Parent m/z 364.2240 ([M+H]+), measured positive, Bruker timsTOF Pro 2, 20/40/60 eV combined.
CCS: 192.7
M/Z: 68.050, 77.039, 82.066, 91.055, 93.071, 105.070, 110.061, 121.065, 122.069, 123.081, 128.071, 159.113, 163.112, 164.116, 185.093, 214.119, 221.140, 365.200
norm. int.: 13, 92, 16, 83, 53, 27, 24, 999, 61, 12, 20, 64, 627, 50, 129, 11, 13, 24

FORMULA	C19H29N3O4
FRAGMENTS	185.093 C8H13N2O3+, 163.112 C11H15O+, 121.065 C8H9O+
RDBE	7
SMILES	CNC(=O)CC1CN(C(=O)NCc2ccc(C)cc2OC(C)C)CC1O
